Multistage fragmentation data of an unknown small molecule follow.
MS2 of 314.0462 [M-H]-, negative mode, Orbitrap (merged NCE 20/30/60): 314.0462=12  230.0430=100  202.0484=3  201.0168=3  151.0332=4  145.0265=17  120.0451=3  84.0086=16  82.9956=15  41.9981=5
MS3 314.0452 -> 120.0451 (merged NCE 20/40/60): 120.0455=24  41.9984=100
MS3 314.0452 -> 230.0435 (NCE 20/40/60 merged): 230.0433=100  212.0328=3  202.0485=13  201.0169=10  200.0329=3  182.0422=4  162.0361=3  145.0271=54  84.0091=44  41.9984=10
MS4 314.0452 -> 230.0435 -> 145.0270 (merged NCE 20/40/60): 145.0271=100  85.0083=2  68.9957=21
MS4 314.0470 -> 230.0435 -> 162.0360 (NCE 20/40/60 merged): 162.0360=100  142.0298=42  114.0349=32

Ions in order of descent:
C14H11F3NO2S- -(C7H5F3OS)-> C7H6NO-
C14H11F3NO2S- -(C4H4S)-> C10H7F3NO2- -(C3H3NO2)-> C7H4F3-
C14H11F3NO2S- -(C4H4S)-> C10H7F3NO2- -(CH2F2O)-> C9H5FNO-
Question: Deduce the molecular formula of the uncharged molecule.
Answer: C14H12F3NO2S
Question: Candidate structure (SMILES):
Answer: O=C(NCC(O)c1cccs1)c1cccc(C(F)(F)F)c1
